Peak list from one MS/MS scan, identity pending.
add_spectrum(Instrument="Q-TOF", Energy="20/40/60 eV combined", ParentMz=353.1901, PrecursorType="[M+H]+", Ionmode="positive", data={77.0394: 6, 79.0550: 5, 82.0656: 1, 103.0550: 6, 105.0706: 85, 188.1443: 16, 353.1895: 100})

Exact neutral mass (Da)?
352.1821
Identify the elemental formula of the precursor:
C18H29N2O3S+
Label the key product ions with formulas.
188.1443 C13H18N+; 105.0706 C8H9+; 103.0550 C8H7+
Identify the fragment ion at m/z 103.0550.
C8H7+
Loss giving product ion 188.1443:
C5H11NO3S
Key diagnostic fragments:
77.0394 = phenyl
Write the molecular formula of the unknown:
C18H28N2O3S
Number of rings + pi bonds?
6
Key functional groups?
tertiary amine; sulfonamide; benzene ring; piperidine
Which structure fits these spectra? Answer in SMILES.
Cc1ccccc1CN1CCC(NS(=O)(=O)CC2CCCO2)CC1
